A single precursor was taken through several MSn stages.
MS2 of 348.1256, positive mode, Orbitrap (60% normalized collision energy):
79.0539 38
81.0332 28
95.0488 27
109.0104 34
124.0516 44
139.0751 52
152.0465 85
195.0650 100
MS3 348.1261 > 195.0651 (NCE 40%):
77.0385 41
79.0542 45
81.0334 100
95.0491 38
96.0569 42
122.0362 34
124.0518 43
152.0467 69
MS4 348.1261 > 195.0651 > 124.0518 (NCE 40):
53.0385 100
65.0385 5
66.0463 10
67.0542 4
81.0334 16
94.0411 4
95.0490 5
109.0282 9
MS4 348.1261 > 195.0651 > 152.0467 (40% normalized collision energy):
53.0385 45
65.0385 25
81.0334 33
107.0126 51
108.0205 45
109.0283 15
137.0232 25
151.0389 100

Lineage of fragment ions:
C18H22NO4S+ -(C8H11NS)-> C10H11O4+ -(C3H3O2)-> C7H8O2+
C18H22NO4S+ -(C8H11NS)-> C10H11O4+ -(C2H3O)-> C8H8O3+
adduct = [M+H]+
formula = C18H21NO4S
smiles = COc1cc(C(=O)NCC2(c3cccs3)CC2)cc(OC)c1OC
